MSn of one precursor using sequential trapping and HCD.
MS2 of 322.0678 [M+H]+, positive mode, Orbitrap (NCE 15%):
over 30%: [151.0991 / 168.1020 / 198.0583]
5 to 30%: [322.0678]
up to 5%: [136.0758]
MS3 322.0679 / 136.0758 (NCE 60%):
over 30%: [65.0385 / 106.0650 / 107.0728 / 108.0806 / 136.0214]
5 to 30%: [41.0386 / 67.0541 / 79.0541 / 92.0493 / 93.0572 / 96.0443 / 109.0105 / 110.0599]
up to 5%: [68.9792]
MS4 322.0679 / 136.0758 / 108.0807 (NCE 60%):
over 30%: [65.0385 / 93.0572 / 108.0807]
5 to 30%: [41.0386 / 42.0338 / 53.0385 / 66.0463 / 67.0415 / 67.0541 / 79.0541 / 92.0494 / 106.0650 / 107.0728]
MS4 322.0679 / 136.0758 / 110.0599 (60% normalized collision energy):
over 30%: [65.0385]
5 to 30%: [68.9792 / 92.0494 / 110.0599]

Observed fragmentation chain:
C14H16N3O2S2+, minus C6H6N2OS2 gives C8H10NO+, minus CO gives C7H10N+
C14H16N3O2S2+, minus C6H6N2OS2 gives C8H10NO+, minus C2H2 gives C6H8NO+
- Based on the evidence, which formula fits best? C14H15N3O2S2
- Write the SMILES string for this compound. COc1c(C)cnc(C[S+]([O-])c2nc3sccc3[nH]2)c1C
